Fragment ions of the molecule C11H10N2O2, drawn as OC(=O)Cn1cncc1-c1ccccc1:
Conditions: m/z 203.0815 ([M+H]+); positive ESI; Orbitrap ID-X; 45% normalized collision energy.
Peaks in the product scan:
91.054 18
103.054 29
116.049 5
117.057 20
118.065 11
130.065 95
143.060 3 C9H7N2+
144.068 24 C9H8N2+
145.076 11 C9H9N2+
157.076 100 C10H9N2+
158.084 12 C10H10N2+
159.092 2 C10H11N2+
185.071 4 C11H9N2O+
203.082 57 C11H11N2O2+
